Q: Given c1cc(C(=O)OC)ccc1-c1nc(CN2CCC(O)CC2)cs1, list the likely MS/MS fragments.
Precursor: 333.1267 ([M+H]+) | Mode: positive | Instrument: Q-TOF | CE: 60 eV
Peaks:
peak_mz: 70.9960 82.0655 103.0424 114.0918 134.0609 135.0438 162.0558 232.0429
Rel. Int.: 28 2 2 6 6 2 100 4
assignment: - [C5H8N+] - [C6H12NO+] - [C8H7O2+] - [C12H10NO2S+]
